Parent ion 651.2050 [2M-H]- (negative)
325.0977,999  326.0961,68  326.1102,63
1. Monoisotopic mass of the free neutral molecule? 326.1067
2. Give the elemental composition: C18H15FN2O3
3. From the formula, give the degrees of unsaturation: 12
4. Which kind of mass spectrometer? Bruker timsTOF Pro 2
5. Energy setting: 20 eV
6. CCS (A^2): 236.6
